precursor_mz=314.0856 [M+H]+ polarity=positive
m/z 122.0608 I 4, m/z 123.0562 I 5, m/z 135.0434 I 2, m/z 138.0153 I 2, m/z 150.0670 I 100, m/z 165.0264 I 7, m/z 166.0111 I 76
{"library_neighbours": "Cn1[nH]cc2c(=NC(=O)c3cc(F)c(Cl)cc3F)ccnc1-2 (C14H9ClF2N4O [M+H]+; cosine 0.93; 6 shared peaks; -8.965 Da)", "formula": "C15H9F2N5O", "precursor_ion": "C15H10F2N5O+", "fragments": "166.0111 C8H2F2NO+", "groups": "nitrile, benzene ring, pyridine, pyrazole, aryl fluoride", "smiles": "Cn1[nH]cc2c(=NC(=O)c3c(F)cc(C#N)cc3F)ccnc1-2", "instrument": "Bruker timsTOF Pro 2", "collision_energy": "40 eV", "ccs": "172.3"}
